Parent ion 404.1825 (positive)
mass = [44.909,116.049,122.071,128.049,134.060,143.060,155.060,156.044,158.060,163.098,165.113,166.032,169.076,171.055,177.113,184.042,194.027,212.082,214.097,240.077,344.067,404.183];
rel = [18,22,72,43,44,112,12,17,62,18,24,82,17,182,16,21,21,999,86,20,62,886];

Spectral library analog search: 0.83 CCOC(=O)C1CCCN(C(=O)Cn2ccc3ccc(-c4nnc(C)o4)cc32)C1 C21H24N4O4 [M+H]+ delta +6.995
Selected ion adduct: [M+H]+
Identify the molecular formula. C21H21N7O2
Assign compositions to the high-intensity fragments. 212.082 C12H10N3O+, 171.055 C10H7N2O+, 143.060 C9H7N2+
Rings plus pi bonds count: 15
What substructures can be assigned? amide; benzene ring; indole; piperazine; pyrimidine
Deduced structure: Cc1nnc(-c2ccc3ccn(CC(=O)N4CCN(c5ncccn5)CC4)c3c2)o1
Identify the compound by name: 2-[6-(5-METHYL-1,3,4-OXADIAZOL-2-YL)-1H-INDOL-1-YL]-1-[4-(PYRIMIDIN-2-YL)PIPERAZIN-1-YL]ETHAN-1-ONE
Instrument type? Orbitrap ID-X
CE: stepped or merged NCE 20/45/60
